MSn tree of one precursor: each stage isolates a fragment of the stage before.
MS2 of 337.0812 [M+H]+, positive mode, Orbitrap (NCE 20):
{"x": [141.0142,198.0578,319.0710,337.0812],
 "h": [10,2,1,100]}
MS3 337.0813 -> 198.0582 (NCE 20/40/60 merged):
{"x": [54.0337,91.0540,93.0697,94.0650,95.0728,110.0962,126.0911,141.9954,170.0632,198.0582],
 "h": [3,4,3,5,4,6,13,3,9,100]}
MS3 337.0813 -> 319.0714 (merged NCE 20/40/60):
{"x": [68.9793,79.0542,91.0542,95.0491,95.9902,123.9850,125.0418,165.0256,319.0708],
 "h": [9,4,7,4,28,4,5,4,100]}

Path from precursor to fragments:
C16H15F2N2O2S+ -(H2O)-> C16H13F2N2OS+
{"formula": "C16H14F2N2O2S", "smiles": "CC1(C)CC(=O)c2sc(NC(=O)c3c(F)cccc3F)nc2C1"}
